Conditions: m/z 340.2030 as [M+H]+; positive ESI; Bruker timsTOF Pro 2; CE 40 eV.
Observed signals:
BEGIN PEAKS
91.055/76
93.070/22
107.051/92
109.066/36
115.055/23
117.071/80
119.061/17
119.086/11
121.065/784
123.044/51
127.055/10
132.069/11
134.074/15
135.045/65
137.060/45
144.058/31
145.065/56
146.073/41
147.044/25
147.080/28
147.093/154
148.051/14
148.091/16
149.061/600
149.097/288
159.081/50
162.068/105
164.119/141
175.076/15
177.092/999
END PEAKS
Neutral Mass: 339.1947
Precursor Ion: C20H26N3O2+
Fragments: 177.092 C11H13O2+; 164.119 C9H14N3+; 149.097 C10H13O+; 149.061 C9H9O2+; 147.093 C9H11N2+; 121.065 C8H9O+; 117.071 C9H9+; 107.051 C7H7O+
Diagnostic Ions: 91.055 = benzyl/tropylium
Formula: C20H25N3O2
Rdbe: 10
Groups: methoxy; secondary amine; aniline nitrogen; benzene ring; pyridine; pyrrolidine
Smiles: C1(NC2CCN(c3ccccn3)C2)CCCOc2ccc(OC)cc21
Name: N-(7-methoxy-2,3,4,5-tetrahydro-1-benzoxepin-5-yl)-1-(pyridin-2-yl)pyrrolidin-3-amine
